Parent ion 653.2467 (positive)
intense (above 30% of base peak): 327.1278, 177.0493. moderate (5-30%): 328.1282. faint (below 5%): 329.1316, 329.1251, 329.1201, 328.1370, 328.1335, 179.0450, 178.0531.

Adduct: [2M+H]+
Formula: C17H18N4OS
Smiles: Cn1cc(CNCc2cccc(C(N)=O)c2)c(-c2cccs2)n1
Name: 3-[({[1-methyl-3-(thiophen-2-yl)-1H-pyrazol-4-yl]methyl}amino)methyl]benzamide
Instrument: Bruker timsTOF Pro 2
Collision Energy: 20 eV
Ccs: 239.5
